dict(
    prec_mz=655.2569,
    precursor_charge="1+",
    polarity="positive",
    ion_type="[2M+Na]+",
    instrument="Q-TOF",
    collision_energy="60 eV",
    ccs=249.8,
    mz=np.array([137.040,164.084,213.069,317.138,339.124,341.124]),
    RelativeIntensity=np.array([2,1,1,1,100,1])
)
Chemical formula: C16H17FN4O2
Give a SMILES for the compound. Cc1ccc(C(=O)NC2CCN(c3cnn(C)c3)C2=O)cc1F
